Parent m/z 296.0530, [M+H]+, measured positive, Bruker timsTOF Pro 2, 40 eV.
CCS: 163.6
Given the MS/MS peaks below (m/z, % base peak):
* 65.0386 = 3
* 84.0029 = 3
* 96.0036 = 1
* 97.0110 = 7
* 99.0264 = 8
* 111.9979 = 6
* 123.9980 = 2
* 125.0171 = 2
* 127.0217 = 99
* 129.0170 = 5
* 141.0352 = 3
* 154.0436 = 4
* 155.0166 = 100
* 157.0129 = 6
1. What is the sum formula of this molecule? C12H13N3O2S2
2. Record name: methyl 5-{[(5-cyclopropyl-4H-1,2,4-triazol-3-yl)sulfanyl]methyl}thiophene-2-carboxylate
3. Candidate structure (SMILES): COC(=O)c1ccc(CSc2nnc(C3CC3)[nH]2)s1
